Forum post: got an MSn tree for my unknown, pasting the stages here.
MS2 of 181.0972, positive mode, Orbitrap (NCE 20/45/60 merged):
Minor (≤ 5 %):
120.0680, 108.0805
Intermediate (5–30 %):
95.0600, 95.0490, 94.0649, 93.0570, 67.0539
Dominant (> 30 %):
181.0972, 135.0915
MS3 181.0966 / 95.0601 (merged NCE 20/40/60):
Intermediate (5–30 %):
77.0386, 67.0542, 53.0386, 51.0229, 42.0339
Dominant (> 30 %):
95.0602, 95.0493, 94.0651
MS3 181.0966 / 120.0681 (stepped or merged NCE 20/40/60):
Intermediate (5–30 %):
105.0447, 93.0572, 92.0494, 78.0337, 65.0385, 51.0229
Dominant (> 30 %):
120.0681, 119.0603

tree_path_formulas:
C9H13N2O2+, minus C4H6O2 gives C5H7N2+
C9H13N2O2+, minus C2H5O2 gives C7H8N2+
- Selected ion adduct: [M+H]+
- Predicted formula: C9H12N2O2
- SMILES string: Cn1ncc2c1CC(C(=O)O)CC2
